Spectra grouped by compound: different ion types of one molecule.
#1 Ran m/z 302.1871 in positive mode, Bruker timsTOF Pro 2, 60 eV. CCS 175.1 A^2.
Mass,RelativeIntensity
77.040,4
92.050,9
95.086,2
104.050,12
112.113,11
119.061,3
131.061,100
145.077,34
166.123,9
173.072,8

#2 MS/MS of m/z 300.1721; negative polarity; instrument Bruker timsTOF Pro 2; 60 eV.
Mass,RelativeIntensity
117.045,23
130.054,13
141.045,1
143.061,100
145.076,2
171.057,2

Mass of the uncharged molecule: 301.1798 from 302.1871 as [M+H]+; 301.1794 from 300.1721 as [M-H]-.
formula: C17H23N3O2
fragments: from the [M-H]- precursor, 143.061 C9H7N2-; 130.054 C8H6N2-; 117.045 C7H5N2-
smiles: O=C(CCc1nc2ccccc2[nH]1)N1CCCCCC1CO
